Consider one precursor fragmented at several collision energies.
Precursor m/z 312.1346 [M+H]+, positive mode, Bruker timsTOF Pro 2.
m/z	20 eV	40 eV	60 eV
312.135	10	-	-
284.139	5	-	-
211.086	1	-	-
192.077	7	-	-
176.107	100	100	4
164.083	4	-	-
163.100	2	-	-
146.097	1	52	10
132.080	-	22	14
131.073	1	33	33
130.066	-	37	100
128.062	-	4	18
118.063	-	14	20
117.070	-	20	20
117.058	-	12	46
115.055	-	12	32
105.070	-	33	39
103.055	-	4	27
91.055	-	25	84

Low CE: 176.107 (C11H14NO+) most intense. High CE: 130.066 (C9H8N+) most intense.
FRAGMENTS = 176.107 C11H14NO+, 146.097 C10H12N+, 132.080 C9H10N+, 130.066 C9H8N+, 128.062 C10H8+, 117.070 C9H9+, 117.058 C8H7N+, 115.055 C9H7+
FORMULA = C17H17N3O3
SMILES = c1ccc(C2CN(Cc3nc(-c4ccoc4)no3)CCO2)cc1
NAME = 4-{[3-(furan-3-yl)-1,2,4-oxadiazol-5-yl]methyl}-2-phenylmorpholine
